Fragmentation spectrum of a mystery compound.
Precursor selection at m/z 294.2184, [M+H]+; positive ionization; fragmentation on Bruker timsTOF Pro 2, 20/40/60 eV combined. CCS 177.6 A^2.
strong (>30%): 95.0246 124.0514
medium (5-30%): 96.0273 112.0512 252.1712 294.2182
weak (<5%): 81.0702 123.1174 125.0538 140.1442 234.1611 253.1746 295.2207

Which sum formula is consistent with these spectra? C16H27N3O2. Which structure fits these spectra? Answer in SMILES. CC(C)n1nccc1C(=O)NCC1CCOC1C(C)(C)C. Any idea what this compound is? N-{[(2S,3R)-2-tert-butyloxolan-3-yl]methyl}-1-(propan-2-yl)-1H-pyrazole-5-carboxamide.
